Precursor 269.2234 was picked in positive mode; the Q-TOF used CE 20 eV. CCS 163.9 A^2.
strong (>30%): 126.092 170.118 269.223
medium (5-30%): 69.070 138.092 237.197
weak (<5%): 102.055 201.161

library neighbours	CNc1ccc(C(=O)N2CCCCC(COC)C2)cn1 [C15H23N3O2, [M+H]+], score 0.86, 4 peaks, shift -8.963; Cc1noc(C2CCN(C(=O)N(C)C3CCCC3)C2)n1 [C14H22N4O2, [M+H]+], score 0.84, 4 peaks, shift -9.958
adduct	[M+H]+
formula	C15H28N2O2
smiles	COCC1CCCCN(C(=O)N(C)C2CCCC2)C1
